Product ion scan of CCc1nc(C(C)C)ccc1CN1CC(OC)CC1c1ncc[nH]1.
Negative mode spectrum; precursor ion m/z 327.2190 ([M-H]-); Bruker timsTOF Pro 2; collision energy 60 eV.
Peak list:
major [>30%] at m/z 92.025 [C4H2N3-] 93.046 [C5H5N2-] 107.062 [C6H7N2-] 117.046 [C7H5N2-] 119.062 [C7H7N2-] 132.057 [C7H6N3-] 134.072 [C7H8N3-].
moderate [5-30%] at m/z 91.030 [C5H3N2-].
